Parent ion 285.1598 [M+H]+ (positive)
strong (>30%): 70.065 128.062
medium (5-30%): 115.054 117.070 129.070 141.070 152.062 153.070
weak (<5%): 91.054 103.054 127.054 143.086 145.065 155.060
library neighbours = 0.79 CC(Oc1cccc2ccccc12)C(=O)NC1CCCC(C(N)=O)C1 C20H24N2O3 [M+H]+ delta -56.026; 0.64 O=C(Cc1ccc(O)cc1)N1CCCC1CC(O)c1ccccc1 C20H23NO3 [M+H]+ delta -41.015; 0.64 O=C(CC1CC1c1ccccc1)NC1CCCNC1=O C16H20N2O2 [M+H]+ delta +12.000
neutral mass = 284.1525
candidate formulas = C17H20N2O2 (+0.2 ppm), C12H21ClN6 (+3.2 ppm), C12H20F4N2O (+4.7 ppm); 12 CHNOPSFCl formulas within 5 ppm
formula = C17H20N2O2
precursor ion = C17H21N2O2+
smiles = C#CCOC1Cc2ccccc2C1NC(=O)C1CCCN1
instrument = Orbitrap ID-X
collision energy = NCE 60%
